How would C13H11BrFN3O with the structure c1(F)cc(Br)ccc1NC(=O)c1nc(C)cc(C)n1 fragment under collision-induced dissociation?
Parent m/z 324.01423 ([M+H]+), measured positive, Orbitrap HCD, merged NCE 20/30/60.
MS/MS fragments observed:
{324.01414, 65} = C13H12BrFN3O+
{306.00376, 22} = C13H10BrFN3+
{141.06954, 5}
{125.07068, 100}
{109.07587, 18} = C6H9N2+
{107.06002, 14} = C6H7N2+
{80.04909, 4}
{67.02873, 16}
{66.03351, 13}
{42.03367, 3}
